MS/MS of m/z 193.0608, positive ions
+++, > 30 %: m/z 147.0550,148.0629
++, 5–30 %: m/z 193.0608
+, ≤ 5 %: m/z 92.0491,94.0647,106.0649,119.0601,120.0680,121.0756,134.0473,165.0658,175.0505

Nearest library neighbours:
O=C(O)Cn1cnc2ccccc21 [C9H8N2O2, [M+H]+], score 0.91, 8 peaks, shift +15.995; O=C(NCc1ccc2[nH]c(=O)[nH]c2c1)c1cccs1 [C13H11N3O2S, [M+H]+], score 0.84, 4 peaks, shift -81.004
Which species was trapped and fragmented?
[M+H]+
Candidate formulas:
C9H8N2O3 (+0.2 ppm), C7H10F2N2S (+1.3 ppm)
Formula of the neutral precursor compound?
C9H8N2O3
Parent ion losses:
CO (carbon monoxide) to 165.0658; CH2O2 (formic acid (or H2O + CO)) to 147.0550
Write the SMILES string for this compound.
O=C(O)Cc1ccc2[nH]c(=O)[nH]c2c1
MS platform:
Orbitrap ID-X
Collision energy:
45% (normalized)
